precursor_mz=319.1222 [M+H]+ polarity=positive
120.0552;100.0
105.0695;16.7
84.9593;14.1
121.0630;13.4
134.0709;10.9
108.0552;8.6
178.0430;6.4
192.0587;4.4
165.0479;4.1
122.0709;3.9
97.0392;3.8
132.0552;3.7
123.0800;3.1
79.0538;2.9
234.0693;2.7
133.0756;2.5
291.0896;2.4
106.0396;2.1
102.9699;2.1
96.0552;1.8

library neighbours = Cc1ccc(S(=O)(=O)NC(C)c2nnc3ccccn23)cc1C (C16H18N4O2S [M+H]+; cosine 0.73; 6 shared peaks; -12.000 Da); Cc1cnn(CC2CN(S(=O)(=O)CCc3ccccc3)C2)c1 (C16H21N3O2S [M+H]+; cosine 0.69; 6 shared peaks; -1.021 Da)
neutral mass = 318.1150
formula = C15H18N4O2S
precursor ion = C15H19N4O2S+
rdbe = 9
groups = sulfonamide, benzene ring, pyrimidine
smiles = Cc1ccc(C)c(S(=O)(=O)N2CC(Nc3ncccn3)C2)c1
instrument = Orbitrap ID-X
collision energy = NCE 60
